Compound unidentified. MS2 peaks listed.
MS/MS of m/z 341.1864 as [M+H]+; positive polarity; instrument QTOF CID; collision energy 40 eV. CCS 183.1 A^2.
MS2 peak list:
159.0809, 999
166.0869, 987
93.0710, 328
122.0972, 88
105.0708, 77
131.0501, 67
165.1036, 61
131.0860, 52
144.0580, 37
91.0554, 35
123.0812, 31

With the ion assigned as [M+H]+, the free molecule has mass 341.1864 - 1.0073 = 340.1791.
Mass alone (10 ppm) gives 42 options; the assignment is C20H24N2O3, error +1.3 ppm, RDBE 10.
Key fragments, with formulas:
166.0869 C9H12NO2+, loss of C11H13NO
165.1036 C9H13N2O+, loss of C11H12O2
159.0809 C11H11O+, loss of C9H14N2O2
144.0580 C10H8O+, loss of C10H17N2O2
131.0860 C10H11+, loss of C10H14N2O3
131.0501 C9H7O+, loss of C11H18N2O2
122.0972 C8H12N+, loss of C12H13NO3
105.0708 C8H9+, loss of C12H16N2O3
93.0710 C7H9+, loss of C13H16N2O3
Compound: Cc1c(C(C)NC(=O)N2CC3CC4CC3C2C4O)oc2ccccc12; Formula: C20H24N2O3
Remember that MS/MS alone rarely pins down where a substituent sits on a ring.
